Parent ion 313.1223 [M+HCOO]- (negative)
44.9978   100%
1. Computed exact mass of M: 268.1245
2. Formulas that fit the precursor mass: C11H22FO4P (+0.5 ppm), C13H20N2O2S (-1.7 ppm), C21H16 (-4.1 ppm); 10 CHNOPSFCl formulas within 5 ppm
3. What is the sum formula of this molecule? C13H20N2O2S
4. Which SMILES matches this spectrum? Cc1ccsc1CNC(=O)NCC1CCOCC1
5. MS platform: Orbitrap ID-X
6. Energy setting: merged NCE 15/20/60
